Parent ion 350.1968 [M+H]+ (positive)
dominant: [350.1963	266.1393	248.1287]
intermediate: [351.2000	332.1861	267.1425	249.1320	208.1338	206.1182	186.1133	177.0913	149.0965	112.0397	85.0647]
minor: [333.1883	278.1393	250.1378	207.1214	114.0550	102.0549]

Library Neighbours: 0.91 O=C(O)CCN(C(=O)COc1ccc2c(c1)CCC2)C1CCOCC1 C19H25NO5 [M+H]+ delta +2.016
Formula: C19H27NO5
Fragments: 332.1861 C19H26NO4+, 266.1393 C14H20NO4+, 248.1287 C14H18NO3+, 206.1182 C12H16NO2+, 149.0965 C10H13O+
Smiles: Cc1cc(C)c(OCC(=O)N(CCC(=O)O)C2CCOCC2)c(C)c1
Instrument: Bruker timsTOF Pro 2
Collision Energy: 20 eV
Ccs: 187.4
